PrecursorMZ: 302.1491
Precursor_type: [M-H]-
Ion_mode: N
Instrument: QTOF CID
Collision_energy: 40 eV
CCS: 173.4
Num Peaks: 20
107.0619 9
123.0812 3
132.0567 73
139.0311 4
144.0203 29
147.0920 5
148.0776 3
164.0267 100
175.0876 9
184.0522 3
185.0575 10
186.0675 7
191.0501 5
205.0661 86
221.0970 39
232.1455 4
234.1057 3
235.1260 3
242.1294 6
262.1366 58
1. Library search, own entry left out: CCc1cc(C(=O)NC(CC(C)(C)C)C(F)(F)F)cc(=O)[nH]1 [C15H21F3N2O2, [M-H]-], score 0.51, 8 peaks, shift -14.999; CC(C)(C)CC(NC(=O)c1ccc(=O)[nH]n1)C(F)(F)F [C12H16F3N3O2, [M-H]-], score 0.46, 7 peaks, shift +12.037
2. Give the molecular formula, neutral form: C14H20F3N3O
3. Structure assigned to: 5-cyclopropyl-N-(1,1,1-trifluoro-4,4-dimethylpentan-2-yl)-1H-pyrazole-3-carboxamide
4. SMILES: CC(C)(C)CC(NC(=O)c1cc(C2CC2)[nH]n1)C(F)(F)F
